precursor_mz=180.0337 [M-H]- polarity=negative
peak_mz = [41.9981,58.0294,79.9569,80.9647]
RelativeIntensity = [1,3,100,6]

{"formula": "C5H11NO4S", "class": "Organic acids and derivatives > Organic sulfonic acids and derivatives > Organosulfonic acids and derivatives", "groups": "amide; sulfonic acid", "name": "Acamprosate", "smiles": "CC(=O)NCCCS(=O)(=O)O", "instrument": "Orbitrap ID-X", "collision_energy": "NCE 60"}
